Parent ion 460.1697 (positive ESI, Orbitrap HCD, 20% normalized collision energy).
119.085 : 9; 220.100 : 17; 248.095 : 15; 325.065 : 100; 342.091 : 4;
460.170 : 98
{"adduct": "[M+H]+", "formula": "C26H25N3O3S", "precursor_ion": "C26H26N3O3S+", "fragments": "342.091 C17H16N3O3S+; 248.095 C16H12N2O+; 119.085 C9H11+", "groups": "amide; sulfonamide; benzene ring; pyridine", "smiles": "CCC(NC(=O)c1c(NS(C)(=O)=O)c(-c2ccccc2)nc2ccccc12)c1ccccc1", "name": "Pavinetant"}
